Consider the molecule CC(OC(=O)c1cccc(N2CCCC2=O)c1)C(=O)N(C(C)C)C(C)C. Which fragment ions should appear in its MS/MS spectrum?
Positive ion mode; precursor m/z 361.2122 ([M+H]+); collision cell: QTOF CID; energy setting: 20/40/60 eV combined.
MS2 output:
data <- data.frame(m_z = c(100.1122, 104.0497, 115.0545, 117.0577, 132.0449, 160.0763, 188.0714, 260.0920),
  RelativeIntensity = c(0.059, 0.045, 0.044, 0.045, 0.065, 0.413, 1.000, 0.092))
CCS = 191.4
